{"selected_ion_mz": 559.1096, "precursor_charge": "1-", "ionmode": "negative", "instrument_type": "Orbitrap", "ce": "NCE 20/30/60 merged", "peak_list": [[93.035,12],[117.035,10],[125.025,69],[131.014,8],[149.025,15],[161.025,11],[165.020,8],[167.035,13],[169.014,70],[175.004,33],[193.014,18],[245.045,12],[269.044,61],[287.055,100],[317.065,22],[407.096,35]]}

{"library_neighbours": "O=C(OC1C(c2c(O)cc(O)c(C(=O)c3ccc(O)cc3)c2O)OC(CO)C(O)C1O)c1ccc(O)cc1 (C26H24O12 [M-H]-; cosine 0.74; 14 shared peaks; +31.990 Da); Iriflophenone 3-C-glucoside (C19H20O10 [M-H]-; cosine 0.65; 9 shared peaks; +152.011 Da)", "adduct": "[M-H]-", "neutral_mass": "560.1166", "candidate_formulas": "C26H24O14 (+0.5 ppm), C16H30ClF4N6O3PS2 (-2.6 ppm), C21H24F4O13 (+2.8 ppm); 401 CHNOPSFCl formulas within 5 ppm", "formula": "C26H24O14", "rdbe": "15", "smiles": "c1cc(C(=O)c2c(O)cc(O)c(C3OC(CO)C(O)C(O)C3OC(=O)c3cc(O)c(O)c(O)c3)c2O)ccc1O"}
